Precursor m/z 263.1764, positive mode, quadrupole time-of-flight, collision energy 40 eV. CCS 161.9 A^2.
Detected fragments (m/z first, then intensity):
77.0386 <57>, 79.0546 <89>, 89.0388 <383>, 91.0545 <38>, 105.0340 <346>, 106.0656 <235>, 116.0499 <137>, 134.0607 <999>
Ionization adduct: [M+H]+. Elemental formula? C15H22N2O2. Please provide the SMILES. C(C)OC1CCCN(C(=O)c2ccc(CN)cc2)C1.
